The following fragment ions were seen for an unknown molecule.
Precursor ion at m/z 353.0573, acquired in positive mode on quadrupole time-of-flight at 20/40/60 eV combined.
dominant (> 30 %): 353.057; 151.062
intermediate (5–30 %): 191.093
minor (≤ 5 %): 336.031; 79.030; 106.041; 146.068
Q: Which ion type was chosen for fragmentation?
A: [M+H]+
Q: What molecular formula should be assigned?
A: C15H14Cl2N4O2
Q: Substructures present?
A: amide, aniline nitrogen, benzene ring, pyrrolidine, aryl chloride
Q: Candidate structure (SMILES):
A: NC(=O)c1ccc(N2CCC(Oc3ccc(Cl)c(Cl)c3)C2)nn1
Q: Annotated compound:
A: 6-[3-(3,4-dichlorophenoxy)pyrrolidin-1-yl]pyridazine-3-carboxamide
